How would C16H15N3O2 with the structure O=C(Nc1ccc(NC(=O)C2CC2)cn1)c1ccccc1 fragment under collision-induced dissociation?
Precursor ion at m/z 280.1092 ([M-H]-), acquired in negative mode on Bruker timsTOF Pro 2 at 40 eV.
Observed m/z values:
107.0482 224
134.0361 999 C6H4N3O-
145.0399 65 C8H5N2O-
160.0143 88 C7H2N3O2-
175.0758 142
177.0678 21
202.0626 322 C10H8N3O2-
211.0750 293
212.0837 386 C12H10N3O-
238.0634 135 C13H8N3O2-
280.1101 112 C16H14N3O2-
CCS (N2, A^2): 174.1
